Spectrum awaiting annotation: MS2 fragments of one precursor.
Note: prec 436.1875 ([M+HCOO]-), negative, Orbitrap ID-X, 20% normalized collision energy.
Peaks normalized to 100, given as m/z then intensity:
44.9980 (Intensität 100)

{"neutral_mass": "391.1896", "precursor_ion": "C24H26N3O5-", "formula": "C23H25N3O3", "rdbe": "13", "groups": "amide, alcohol, methoxy, benzene ring, pyridine, piperidine", "smiles": "COc1ccc2cc(C(=O)N3CCC(O)(Cc4ccncc4)CC3)c(C)nc2c1"}
